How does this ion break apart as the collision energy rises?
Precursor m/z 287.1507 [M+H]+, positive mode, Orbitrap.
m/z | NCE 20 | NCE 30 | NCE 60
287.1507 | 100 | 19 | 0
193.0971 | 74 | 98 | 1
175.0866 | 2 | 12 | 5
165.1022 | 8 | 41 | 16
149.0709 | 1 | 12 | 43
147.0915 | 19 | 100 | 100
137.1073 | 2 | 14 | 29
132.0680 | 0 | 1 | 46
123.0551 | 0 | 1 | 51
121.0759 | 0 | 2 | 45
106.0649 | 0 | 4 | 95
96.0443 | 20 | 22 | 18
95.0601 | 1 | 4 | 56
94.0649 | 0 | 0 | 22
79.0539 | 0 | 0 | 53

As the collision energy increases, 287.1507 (C15H19N4O2+) gives way to 147.0915 (C9H11N2+) as the dominant ion.
Fragments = 193.0971 C10H13N2O2+, 175.0866 C10H11N2O+, 165.1022 C9H13N2O+, 149.0709 C8H9N2O+, 147.0915 C9H11N2+, 137.1073 C8H13N2+, 132.0680 C8H8N2+, 123.0551 C6H7N2O+
Formula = C15H18N4O2
Smiles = Cn1cc(C(=O)Nc2ccncc2)c(C2CCOCC2)n1
